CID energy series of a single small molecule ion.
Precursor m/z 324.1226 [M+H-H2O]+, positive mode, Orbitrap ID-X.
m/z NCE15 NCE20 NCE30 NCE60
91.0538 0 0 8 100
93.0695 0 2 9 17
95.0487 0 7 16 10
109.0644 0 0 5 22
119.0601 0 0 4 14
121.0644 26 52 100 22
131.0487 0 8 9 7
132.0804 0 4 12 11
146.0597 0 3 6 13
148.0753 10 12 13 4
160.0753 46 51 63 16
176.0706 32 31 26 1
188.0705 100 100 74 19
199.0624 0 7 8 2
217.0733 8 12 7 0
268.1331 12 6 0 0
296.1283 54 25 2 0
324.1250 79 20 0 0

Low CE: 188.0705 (C11H10NO2+) most intense. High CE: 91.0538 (C7H7+) most intense.
fragments	296.1283 C18H18NO3+; 268.1331 C17H18NO2+; 217.0733 C12H11NO3+; 188.0705 C11H10NO2+; 176.0706 C10H10NO2+; 160.0753 C10H10NO+; 148.0753 C9H10NO+; 146.0597 C9H8NO+
formula	C19H19NO5
smiles	Cc1ccccc1OCC(=O)NCC(O)(c1ccoc1)c1ccco1
name	N-[2-(furan-2-yl)-2-(furan-3-yl)-2-hydroxyethyl]-2-(2-methylphenoxy)acetamide
